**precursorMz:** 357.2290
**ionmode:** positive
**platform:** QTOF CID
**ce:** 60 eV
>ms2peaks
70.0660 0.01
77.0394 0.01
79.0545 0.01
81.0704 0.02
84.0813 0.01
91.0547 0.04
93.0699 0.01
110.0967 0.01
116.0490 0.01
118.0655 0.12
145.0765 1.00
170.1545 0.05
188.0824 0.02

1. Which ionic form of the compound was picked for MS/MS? [M+H]+
2. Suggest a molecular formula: C20H28N4O2
3. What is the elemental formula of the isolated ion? C20H29N4O2+
4. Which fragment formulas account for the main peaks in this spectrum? 170.1545 C10H20NO+; 145.0765 C9H9N2+; 118.0655 C8H8N+; 91.0547 C7H7+
5. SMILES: Cc1cccc2[nH]c(CNC(=O)N3CCCC(C4CCCCO4)C3)nc12
